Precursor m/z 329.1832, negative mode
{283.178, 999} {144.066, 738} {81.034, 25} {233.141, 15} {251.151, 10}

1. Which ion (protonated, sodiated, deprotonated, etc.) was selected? [M+HCOO]-
2. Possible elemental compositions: C13H24N4O3 (+0.6 ppm), C11H26F2N4S (+1.3 ppm), C10H25FN4O4 (-3.5 ppm); 9 CHNOPSFCl formulas within 10 ppm
3. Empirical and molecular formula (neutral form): C13H24N4O3
4. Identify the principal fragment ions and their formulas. 283.178 C13H23N4O3-, 144.066 C6H10NO3-
5. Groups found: alcohol, methoxy, urea, pyrazole
6. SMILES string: COCCC(CO)NC(=O)Nc1cnn(C(C)(C)C)c1
7. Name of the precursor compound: 1-(1-tert-butyl-1H-pyrazol-4-yl)-3-(1-hydroxy-4-methoxybutan-2-yl)urea
8. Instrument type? Bruker timsTOF Pro 2
9. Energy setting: stepped 20/40/60 eV
10. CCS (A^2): 187.7
